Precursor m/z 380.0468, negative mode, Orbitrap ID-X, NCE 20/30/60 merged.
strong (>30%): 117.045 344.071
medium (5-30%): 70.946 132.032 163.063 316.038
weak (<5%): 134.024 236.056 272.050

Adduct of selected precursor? [M+Cl]-
Which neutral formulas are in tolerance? C12H19F3NO3PS (-0.4 ppm), C16H15N3O4S (-2.7 ppm), C10H14F3N3O7 (-2.9 ppm), C8H17ClFN7O3S (-3.5 ppm); 46 CHNOPSFCl formulas within 5 ppm
Empirical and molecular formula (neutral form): C16H15N3O4S
Can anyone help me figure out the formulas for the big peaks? 344.071 C16H14N3O4S-; 272.050 C13H10N3O2S-; 134.024 C7H4NO2-; 117.045 C7H5N2-
What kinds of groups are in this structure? ester, aniline nitrogen, sulfonamide, benzene ring, pyridine
Annotation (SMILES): O=C(OCC)c1ccc(NS(=O)(=O)c2c[nH]c3ncccc23)cc1
